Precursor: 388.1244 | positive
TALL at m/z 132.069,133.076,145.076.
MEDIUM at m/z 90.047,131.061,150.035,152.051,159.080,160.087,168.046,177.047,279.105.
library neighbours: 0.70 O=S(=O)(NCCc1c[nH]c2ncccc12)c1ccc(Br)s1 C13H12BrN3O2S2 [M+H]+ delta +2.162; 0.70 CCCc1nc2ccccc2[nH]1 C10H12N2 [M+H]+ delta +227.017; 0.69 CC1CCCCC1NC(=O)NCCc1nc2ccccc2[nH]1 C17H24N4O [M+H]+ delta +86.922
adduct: [M+H]+
candidate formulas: C18H18FN5O2S (+1.5 ppm), C10H19F6N5O2S (+2.0 ppm), C10H22F5N5OS2 (-3.8 ppm); 66 CHNOPSFCl formulas within 5 ppm
formula: C18H18FN5O2S
precursor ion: C18H19FN5O2S+
fragments: 279.105 C16H12FN4+, 160.087 C9H10N3+
name: Atuveciclib
smiles: COc1cc(F)ccc1-c1ncnc(Nc2cccc(CS(C)(=N)=O)c2)n1
instrument: Orbitrap ID-X
collision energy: NCE 60%
